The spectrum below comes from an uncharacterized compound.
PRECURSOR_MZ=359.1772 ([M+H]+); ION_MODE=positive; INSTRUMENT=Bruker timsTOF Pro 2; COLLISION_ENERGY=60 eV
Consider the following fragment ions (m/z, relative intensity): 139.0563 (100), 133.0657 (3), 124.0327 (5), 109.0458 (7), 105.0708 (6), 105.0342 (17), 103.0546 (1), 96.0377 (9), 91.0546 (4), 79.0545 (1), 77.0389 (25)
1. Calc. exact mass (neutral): 358.1693
2. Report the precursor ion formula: C20H24FN2O3+
3. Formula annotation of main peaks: 139.0563 C8H8FO+; 96.0377 C6H5F+; 77.0389 C6H5+
4. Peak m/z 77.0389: C6H5+
5. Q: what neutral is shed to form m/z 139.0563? C12H16N2O2
6. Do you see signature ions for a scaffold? 109.0458 = fluorobenzyl, 91.0546 = benzyl/tropylium, 77.0389 = phenyl
7. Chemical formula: C20H23FN2O3
8. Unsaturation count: 10
9. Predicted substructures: amide, methoxy, tertiary amine, benzene ring, aryl fluoride
10. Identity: N-(3,4-dihydro-2H-1-benzopyran-4-yl)-2-{[(3-fluoro-4-methoxyphenyl)methyl](methyl)amino}acetamide
11. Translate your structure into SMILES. COc1ccc(CN(C)CC(=O)NC2CCOc3ccccc32)cc1F
